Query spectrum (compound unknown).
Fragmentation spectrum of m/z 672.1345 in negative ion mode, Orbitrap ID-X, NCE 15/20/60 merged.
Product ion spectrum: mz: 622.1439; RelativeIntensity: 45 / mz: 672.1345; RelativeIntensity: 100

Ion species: [M+Cl]-. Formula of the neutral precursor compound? C30H25F10NO3. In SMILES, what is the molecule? COc1cc(F)c(C(C)C)cc1-c1ccc(C(F)(F)F)cc1CN1C(=O)OC(c2cc(C(F)(F)F)cc(C(F)(F)F)c2)C1C. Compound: Anacetrapib.
